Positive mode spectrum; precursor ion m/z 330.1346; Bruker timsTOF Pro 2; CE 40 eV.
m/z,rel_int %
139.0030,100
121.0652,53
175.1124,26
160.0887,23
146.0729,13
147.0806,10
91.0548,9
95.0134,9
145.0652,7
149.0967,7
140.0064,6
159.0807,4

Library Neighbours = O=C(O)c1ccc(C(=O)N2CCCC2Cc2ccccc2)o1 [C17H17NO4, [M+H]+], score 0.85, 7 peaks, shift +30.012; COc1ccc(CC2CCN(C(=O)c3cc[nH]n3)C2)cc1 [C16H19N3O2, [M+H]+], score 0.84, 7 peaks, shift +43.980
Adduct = [M+H]+
Candidate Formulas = C11H17ClFN9 (-1.9 ppm), C18H19NO5 (+3.0 ppm), C9H24N5O4PS (-4.1 ppm); 43 CHNOPSFCl formulas within 10 ppm
Formula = C18H19NO5
Diagnostic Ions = 91.0548 = benzyl/tropylium
Smiles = COc1ccc2c(c1)CC(C)N(C(=O)c1ccc(C(=O)O)o1)C2C
